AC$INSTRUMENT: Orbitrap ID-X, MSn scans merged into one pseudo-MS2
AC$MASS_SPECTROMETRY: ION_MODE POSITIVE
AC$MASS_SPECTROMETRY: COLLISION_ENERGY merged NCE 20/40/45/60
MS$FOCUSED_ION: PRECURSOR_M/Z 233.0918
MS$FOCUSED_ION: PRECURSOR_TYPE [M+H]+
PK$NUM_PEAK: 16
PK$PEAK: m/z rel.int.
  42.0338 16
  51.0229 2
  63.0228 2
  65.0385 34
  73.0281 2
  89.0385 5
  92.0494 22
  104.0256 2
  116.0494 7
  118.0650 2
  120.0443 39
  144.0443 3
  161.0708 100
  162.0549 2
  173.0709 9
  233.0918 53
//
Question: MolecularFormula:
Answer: C12H12N2O3
Question: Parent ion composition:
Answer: C12H13N2O3+
Question: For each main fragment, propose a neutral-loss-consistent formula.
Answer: 173.0709 C10H9N2O+, 161.0708 C9H9N2O+, 144.0443 C9H6NO+
Question: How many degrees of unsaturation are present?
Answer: 8
Question: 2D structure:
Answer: n1c(C)n(CCC(=O)O)c(=O)c2ccccc12
Question: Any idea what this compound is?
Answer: 3-(2-METHYL-4-OXO-4H-QUINAZOLIN-3-YL)-PROPIONIC ACID
